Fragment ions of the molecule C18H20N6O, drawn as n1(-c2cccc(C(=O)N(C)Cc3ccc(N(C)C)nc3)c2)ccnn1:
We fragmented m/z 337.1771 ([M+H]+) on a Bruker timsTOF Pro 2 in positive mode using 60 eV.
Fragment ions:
93.058; 0.71 | 94.066; 0.81 | 106.066; 0.32 |
116.050; 0.39 | 117.057; 0.32 | 118.065; 0.25 |
121.077; 0.66 | 135.093; 1.00
CCS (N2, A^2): 174.2
